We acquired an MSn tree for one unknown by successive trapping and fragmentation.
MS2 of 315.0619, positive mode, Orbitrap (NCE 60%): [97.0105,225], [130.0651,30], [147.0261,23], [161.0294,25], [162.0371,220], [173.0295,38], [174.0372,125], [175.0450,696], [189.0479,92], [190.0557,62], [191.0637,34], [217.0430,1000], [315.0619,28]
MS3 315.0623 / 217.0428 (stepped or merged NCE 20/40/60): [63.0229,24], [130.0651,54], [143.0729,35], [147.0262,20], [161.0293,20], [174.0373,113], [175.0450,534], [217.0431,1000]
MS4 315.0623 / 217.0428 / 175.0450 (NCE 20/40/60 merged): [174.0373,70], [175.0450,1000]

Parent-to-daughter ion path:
C16H15N2OS2+, minus C5H6S gives C11H9N2OS+, minus CNO gives C10H9NS+
1. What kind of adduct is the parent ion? [M+H]+
2. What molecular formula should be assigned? C16H14N2OS2
3. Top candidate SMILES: O=C(Cc1ccsc1)NCc1ccnc(-c2cccs2)c1
